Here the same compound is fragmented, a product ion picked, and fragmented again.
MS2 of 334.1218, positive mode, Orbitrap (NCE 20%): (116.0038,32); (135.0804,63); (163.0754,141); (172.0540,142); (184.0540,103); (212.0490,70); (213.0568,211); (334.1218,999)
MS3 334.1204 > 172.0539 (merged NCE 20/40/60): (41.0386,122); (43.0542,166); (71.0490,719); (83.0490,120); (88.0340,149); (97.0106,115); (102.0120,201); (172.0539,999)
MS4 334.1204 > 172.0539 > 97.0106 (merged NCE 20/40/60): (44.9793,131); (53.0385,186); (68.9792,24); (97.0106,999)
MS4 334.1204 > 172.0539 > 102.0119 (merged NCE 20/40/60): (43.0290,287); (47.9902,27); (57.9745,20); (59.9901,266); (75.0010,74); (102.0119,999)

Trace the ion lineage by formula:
C16H20N3O3S+ -(C10H10O2)-> C6H10N3OS+ -(C4H6O)-> C2H4N3S+
1. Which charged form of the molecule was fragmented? [M+H]+
2. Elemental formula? C16H19N3O3S
3. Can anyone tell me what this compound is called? 2-(2,6-dimethylphenoxy)-N-(5-tetrahydro-2-furanyl-1,3,4-thiadiazol-2-yl)acetamide
4. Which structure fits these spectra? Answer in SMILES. Cc1cccc(C)c1OCC(=O)Nc1nnc(C2CCCO2)s1
